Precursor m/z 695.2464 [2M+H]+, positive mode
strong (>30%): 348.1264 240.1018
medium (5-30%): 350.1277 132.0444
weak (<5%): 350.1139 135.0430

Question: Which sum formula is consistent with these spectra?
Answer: C18H21NO4S
Question: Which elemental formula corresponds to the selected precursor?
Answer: C36H43N2O8S2+
Question: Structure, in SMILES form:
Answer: COc1ccc(C(=O)Nc2cccc(CS(=O)(=O)C(C)C)c2)cc1
Question: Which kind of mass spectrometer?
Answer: Bruker timsTOF Pro 2
Question: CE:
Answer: stepped 20/40/60 eV
Question: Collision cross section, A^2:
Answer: 249.6
